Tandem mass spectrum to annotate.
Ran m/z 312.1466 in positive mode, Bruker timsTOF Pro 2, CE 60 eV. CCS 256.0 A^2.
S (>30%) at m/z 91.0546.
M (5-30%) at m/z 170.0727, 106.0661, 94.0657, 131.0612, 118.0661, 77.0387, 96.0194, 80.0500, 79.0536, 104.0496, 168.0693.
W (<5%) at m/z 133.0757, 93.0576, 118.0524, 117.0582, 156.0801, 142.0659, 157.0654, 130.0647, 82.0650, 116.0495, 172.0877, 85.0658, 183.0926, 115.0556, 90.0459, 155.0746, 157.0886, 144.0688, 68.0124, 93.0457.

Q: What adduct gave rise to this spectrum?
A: [M+H]+
Q: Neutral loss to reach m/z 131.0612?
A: C8H11N3O2
Q: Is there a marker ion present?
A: 77.0387 = phenyl
Q: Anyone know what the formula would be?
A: C16H17N5O2
Q: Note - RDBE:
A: 11
Q: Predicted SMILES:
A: Cc1ccc(-c2noc(-c3cn(CC4(C)COC4)nn3)n2)cc1
